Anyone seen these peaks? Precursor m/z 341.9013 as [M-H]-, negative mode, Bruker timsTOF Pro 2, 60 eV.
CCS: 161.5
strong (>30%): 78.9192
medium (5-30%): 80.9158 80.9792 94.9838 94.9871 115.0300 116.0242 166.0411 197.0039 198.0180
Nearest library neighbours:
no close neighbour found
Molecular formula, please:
C10H6BrN3O2S2
Assign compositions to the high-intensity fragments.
116.0242 C6H2N3-; 80.9792 C4HS-; 78.9192 Br-
Any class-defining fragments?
78.9192 = bromide
Which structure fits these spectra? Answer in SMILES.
O=S(=O)(Nc1cc(C#N)ccn1)c1ccc(Br)s1
